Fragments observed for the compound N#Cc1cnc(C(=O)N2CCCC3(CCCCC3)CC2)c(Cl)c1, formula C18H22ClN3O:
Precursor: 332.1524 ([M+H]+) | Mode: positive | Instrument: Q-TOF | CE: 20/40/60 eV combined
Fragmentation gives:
large, > 30 %	136.990 [C6H2ClN2+], 332.153 [C18H23ClN3O+]
medium, 5–30 %	95.086 [C7H11+], 109.980 [C5HClN+], 164.985 [C7H2ClN2O+], 194.012 [C8H5ClN3O+]
small, ≤ 5 %	81.070 [C6H9+], 109.102 [C8H13+]
CCS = 181.7
